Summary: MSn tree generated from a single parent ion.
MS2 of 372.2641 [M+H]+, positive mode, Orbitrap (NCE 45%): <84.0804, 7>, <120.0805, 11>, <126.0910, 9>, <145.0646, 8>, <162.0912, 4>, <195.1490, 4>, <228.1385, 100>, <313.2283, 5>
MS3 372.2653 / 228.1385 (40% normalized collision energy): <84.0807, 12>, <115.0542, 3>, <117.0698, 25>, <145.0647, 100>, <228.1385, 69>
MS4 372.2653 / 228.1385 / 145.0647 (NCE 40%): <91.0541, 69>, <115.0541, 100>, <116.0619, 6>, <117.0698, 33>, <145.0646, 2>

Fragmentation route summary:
C22H34N3O2+, minus C7H16N2O gives C15H18NO+, minus C5H9N gives C10H9O+
FORMULA: C22H33N3O2
SMILES: CC(=O)NC(CC(=O)N1CCCC1CN1CCCCC1)c1ccc(C)cc1
